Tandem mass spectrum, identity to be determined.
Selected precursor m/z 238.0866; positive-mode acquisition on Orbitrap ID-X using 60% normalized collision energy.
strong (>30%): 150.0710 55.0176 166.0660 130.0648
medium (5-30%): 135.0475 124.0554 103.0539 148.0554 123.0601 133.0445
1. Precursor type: [M+H]+
2. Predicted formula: C12H12FNO3
3. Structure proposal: O=C(O)CCN1C(=O)CCc2cc(F)ccc21
